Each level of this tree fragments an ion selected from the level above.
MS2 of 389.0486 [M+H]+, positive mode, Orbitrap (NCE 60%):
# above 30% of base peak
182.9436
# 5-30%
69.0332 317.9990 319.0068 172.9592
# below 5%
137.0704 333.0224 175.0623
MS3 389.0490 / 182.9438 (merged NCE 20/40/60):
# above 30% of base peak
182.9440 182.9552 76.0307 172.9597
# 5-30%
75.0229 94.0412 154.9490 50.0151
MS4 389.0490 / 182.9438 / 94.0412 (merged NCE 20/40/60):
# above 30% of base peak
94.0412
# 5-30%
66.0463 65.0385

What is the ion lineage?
C18H18BrN2O3+, minus C11H14N2O2 gives C7H4BrO+
1. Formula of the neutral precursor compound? C18H17BrN2O3
2. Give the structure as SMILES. COc1cc(NC(=O)c2cccc(Br)c2)ccc1N1CCCC1=O
